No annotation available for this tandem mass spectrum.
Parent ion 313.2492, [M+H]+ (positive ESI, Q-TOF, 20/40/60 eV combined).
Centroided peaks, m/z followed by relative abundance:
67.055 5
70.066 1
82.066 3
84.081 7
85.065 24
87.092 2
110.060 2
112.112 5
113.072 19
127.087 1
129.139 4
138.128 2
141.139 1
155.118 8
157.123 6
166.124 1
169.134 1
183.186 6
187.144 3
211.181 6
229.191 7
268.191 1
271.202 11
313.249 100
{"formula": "C17H32N2O3", "smiles": "CC(C)C(OCC1CCCO1)C(=O)N1CC(C)C(N(C)C)C1"}
